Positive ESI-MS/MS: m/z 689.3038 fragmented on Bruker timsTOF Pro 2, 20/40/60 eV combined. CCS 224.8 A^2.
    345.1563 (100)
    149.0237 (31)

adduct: [2M+H]+
formula: C17H20N4O4
precursor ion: C34H41N8O8+
smiles: CCn1c(C2CCN(C(=O)c3ccc(C(=O)O)cc3)CC2)n[nH]c1=O
name: 4-[4-(4-ethyl-5-oxo-4,5-dihydro-1H-1,2,4-triazol-3-yl)piperidine-1-carbonyl]benzoic acid
